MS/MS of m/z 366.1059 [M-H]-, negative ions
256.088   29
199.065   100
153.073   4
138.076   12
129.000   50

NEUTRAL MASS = 367.1137
CANDIDATE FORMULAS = C15H21N5O2S2 (-1.3 ppm), C23H17N3S (-3.1 ppm), C15H15F6N3O (+3.4 ppm), C14H26Cl2F3NS (+4.5 ppm); 105 CHNOPSFCl formulas within 10 ppm
FORMULA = C15H21N5O2S2
FRAGMENTS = 256.088 C9H14N5O2S-; 199.065 C7H11N4OS-
SMILES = Cn1c(SCC(=O)NCCc2cccs2)nnc1N1CCOCC1
INSTRUMENT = Bruker timsTOF Pro 2
COLLISION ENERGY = 40 eV
CCS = 188.8
